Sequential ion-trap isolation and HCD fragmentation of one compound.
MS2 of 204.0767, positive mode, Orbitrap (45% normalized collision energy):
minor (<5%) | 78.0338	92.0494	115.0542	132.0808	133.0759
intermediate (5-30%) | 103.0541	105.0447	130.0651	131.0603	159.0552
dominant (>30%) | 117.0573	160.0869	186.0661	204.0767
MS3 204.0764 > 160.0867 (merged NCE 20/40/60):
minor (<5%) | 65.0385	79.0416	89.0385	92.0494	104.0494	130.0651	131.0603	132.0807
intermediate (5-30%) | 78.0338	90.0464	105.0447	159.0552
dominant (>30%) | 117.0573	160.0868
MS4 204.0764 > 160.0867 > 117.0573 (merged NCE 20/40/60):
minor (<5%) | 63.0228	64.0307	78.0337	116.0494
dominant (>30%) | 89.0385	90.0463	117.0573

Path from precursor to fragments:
C10H10N3O2+ -(CO2)-> C9H10N3+ -(CH3N2)-> C8H7N+
What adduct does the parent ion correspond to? [M+H]+
Elemental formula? C10H9N3O2
Propose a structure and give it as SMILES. Cn1cc(C(=O)O)c(-c2cccnc2)n1
Common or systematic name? 1-methyl-3-(pyridin-3-yl)-1H-pyrazole-4-carboxylic acid
